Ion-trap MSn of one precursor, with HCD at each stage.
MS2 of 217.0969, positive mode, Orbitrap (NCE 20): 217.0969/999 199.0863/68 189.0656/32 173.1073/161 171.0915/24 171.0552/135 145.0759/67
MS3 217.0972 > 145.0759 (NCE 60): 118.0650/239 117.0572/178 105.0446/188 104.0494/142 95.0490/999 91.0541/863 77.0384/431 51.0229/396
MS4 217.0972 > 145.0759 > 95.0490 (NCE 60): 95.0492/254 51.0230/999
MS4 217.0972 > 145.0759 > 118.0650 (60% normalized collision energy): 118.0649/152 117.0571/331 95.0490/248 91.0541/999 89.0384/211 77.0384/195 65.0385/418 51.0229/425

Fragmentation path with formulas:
C12H13N2O2+ -(C3H4O2)-> C9H9N2+ -(CHN)-> C8H8N+
Q: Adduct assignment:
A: [M+H]+
Q: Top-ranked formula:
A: C12H12N2O2
Q: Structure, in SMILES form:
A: CCn1ncc(C(=O)O)c1-c1ccccc1
Q: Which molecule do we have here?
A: 1-ethyl-5-phenyl-1H-pyrazole-4-carboxylic acid
